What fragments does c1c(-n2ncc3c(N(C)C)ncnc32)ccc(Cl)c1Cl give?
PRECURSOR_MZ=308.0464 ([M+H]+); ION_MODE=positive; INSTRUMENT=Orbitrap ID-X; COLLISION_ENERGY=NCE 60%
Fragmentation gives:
44.050 23 C2H6N+
46.065 43 C2H8N+
71.060 86
93.045 25
95.060 51
172.967 19
186.983 30
203.025 21
208.967 26
210.983 54
235.978 79
237.994 31
245.059 17
249.993 32
262.989 100 C11H5Cl2N4+
263.997 33 C11H6Cl2N4+
265.004 63 C11H7Cl2N4+
272.070 20 C13H11ClN5+
292.015 44 C12H8Cl2N5+
308.047 69 C13H12Cl2N5+
